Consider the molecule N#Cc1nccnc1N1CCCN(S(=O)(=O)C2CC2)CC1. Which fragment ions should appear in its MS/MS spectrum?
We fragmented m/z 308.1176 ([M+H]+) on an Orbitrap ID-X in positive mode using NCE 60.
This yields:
57.0570; 51 C3H7N+ / 68.0491; 51 C4H6N+ / 69.0569; 34 C4H7N+ / 82.0647; 81 C5H8N+ / 83.0725; 100 C5H9N+ / 133.0504; 46 C6H5N4+ / 147.0661; 80 C7H7N4+ / 161.0818; 38 C8H9N4+
